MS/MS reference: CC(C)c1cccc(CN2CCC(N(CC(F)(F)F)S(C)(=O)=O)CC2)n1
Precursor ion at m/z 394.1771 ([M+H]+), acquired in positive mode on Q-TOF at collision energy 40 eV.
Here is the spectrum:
**+++ [> 30 %]** 135.1046 [C9H13N+] 394.1778 [C17H27F3N3O2S+]
**++ [5–30 %]** 122.0970 134.0968 [C9H12N+] 163.1236 193.0950 [C8H12F3N2+] 217.1706 273.0882 [C9H16F3N2O2S+]
**+ [≤ 5 %]** 119.0731 [C8H9N+] 120.0804 [C8H10N+] 138.0526 [C5H7F3N+] 194.1020 215.1542 [C14H19N2+]
